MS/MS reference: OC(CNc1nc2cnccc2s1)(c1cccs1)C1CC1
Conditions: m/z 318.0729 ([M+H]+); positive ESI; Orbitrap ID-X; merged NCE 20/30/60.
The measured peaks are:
mass/charge       RelativeIntensity Ion
=====================================================
300.062           100               C15H14N3S2+
318.073           39                C15H16N3OS2+
266.075           28
152.028           23                C6H6N3S+
115.054           12
267.083           12
134.019           9                 C8H6S+
136.009           6                 C6H4N2S+
97.011            6                 C5H5S+
151.020           5                 C6H5N3S+
137.017           4                 C6H5N2S+
164.028           4                 C7H6N3S+
125.017           4
149.042           4                 C9H9S+
216.059           4                 C11H10N3S+
116.062           3
